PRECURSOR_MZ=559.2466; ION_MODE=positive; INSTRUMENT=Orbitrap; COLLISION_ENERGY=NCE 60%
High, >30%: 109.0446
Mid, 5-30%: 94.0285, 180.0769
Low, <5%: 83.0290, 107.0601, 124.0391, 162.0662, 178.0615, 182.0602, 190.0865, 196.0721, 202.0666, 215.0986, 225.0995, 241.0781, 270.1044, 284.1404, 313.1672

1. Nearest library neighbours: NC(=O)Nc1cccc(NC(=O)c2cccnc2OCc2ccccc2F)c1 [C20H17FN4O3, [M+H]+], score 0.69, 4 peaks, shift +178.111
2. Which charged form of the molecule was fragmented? [M+H]+
3. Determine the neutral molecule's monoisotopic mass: 558.2391
4. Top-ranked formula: C30H31FN6O4
5. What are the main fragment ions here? 180.0769 C8H10N3O2+; 178.0615 C8H8N3O2+; 109.0446 C7H6F+; 94.0285 C5H4NO+
6. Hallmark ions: 109.0446 = fluorobenzyl
7. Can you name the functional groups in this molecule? amide; methoxy; benzene ring; pyrazole; aryl fluoride
8. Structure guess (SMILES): COc1c(C)cc(NC(=O)c2nn(Cc3ccc(F)cc3)c3c2CN(C(=O)c2ccc[nH]2)CC3(C)C(N)=O)cc1C
